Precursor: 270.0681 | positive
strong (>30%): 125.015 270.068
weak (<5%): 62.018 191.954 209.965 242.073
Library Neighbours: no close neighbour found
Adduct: [M+H]+
Neutral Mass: 269.0607
Formula: C16H12ClNO
Precursor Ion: C16H13ClNO+
Fragments: 242.073 C15H13ClN+, 125.015 C7H6Cl+
Smiles: c1ccc2c(C=O)cn(Cc3ccc(Cl)cc3)c2c1
Name: Oncrasin-1
Instrument: Orbitrap ID-X
Collision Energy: NCE 20
